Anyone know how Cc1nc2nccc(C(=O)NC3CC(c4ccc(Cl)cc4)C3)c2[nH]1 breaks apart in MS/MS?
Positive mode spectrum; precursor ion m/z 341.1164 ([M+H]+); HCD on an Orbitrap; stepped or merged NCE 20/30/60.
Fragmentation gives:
#m/e	Abundance	Annotation
105.044	5
115.054	6	C9H7+
125.015	21	C7H6Cl+
128.062	10	C10H8+
129.070	32	C10H9+
130.078	56	C10H10+
132.055	13	C7H6N3+
139.031	2	C8H8Cl+
150.066	48
159.067	9	C8H7N4+
165.047	100	C10H10Cl+
177.077	18	C8H9N4O+
178.061	50
203.093	8	C10H11N4O+
341.117	50	C18H18ClN4O+
